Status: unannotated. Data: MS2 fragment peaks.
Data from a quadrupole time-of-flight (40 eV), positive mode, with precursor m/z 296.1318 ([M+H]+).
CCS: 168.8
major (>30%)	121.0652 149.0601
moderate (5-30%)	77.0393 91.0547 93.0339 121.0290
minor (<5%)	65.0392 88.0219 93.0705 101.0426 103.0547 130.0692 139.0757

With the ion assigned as [M+H]+, the free molecule has mass 296.1318 - 1.0073 = 295.1245.
formula_candidates=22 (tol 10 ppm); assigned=C15H21NO3S; error=+1.0 ppm; rdbe=6
Assign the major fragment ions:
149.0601 C9H9O2+, loss of C6H13NOS
121.0652 C8H9O+, loss of C7H13NO2S
121.0290 C7H5O2+, loss of C8H17NOS
93.0339 C6H5O+, loss of C9H17NO2S
91.0547 C7H7+, loss of C8H15NO3S
77.0393 C6H5+, loss of C9H17NO3S; phenyl
Product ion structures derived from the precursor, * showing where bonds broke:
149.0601 *C(=O)c1cccc(OCC)c1
121.0652 *c1cccc(OCC)c1
121.0290 *Oc1cccc(C(*)=O)c1
93.0339 *Oc1cccc(*)c1
Taken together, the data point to CCOc1cccc(C(=O)N2CCC(C)S(=O)CC2)c1 (C15H21NO3S).
